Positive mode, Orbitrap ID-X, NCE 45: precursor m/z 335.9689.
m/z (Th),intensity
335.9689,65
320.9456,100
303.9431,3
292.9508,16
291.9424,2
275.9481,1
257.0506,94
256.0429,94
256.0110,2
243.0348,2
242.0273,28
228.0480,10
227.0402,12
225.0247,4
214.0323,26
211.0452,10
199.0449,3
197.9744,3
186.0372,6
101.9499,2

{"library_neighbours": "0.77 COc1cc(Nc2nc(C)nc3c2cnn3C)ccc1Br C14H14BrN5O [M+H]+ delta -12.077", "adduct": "[M+H]+", "formula": "C14H10BrNO2S", "smiles": "COc1cc(-c2nc3ccccc3s2)cc(Br)c1O"}
